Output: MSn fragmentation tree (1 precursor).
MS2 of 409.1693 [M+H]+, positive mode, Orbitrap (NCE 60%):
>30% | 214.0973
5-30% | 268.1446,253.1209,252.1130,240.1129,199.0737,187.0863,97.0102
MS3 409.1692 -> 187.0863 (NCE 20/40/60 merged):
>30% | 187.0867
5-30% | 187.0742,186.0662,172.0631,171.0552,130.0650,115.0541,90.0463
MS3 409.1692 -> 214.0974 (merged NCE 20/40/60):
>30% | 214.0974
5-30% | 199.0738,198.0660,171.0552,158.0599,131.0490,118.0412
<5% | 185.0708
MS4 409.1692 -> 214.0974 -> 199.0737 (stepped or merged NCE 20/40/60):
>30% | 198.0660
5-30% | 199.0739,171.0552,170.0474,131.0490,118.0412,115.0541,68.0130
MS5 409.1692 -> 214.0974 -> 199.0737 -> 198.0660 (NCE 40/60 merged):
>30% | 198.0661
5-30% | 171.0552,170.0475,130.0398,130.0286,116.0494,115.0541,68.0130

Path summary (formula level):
C22H25N4O2S+ -(C11H14N2OS)-> C11H11N2O+
C22H25N4O2S+ -(C10H13NOS)-> C12H12N3O+ -(CH3)-> C11H9N3O+ -(H)-> C11H8N3O+
FORMULA: C22H24N4O2S
SMILES: COc1ccccc1-c1ccc(N2CCC(NC(=O)Cc3ccsc3)CC2)nn1
